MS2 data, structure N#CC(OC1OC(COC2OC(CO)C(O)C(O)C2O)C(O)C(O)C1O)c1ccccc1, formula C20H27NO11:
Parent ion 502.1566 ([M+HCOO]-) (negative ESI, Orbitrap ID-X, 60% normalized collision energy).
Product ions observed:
59.0134/1.00, 71.0134/0.59, 73.0290/0.12, 83.0134/0.07, 85.0291/0.23, 89.0239/0.34, 101.0240/0.26, 113.0240/0.16, 125.0240/0.12
